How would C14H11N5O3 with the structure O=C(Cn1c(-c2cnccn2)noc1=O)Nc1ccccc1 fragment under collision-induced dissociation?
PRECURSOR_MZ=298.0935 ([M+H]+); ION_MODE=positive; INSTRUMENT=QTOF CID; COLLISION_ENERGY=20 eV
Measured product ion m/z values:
177.0412 (100, C7H5N4O2+), 205.0362 (39, C8H5N4O3+), 133.0513 (16, C6H5N4+), 79.0293 (9, C4H3N2+), 106.0404 (8), 280.0833 (6, C14H10N5O2+), 298.0930 (2, C14H12N5O3+)
